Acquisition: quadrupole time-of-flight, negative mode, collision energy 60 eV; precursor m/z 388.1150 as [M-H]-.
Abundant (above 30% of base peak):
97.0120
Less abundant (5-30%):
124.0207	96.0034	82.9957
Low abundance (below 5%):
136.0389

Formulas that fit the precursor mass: C11H25ClN5O6P (-2.1 ppm), C19H23N3O2S2 (-2.3 ppm), C16H25Cl2N5S (+3.9 ppm), C18H22ClF2NO4 (+4.5 ppm), C11H19F4N7O2S (-8.8 ppm); 127 CHNOPSFCl formulas within 10 ppm
Formula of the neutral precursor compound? C19H23N3O2S2
Assign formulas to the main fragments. 97.0120 C5H5S-, 96.0034 C5H4S-, 82.9957 C4H3S-
Interpret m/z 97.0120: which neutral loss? C14H17N3O2S
Substructure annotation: amide, thiophene, thiazole
Give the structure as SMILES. CCCC(NC(=O)c1scnc1C1CC1)C(=O)N1CCc2sccc2C1
What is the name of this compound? 4-cyclopropyl-N-(1-oxo-1-{4H,5H,6H,7H-thieno[3,2-c]pyridin-5-yl}pentan-2-yl)-1,3-thiazole-5-carboxamide
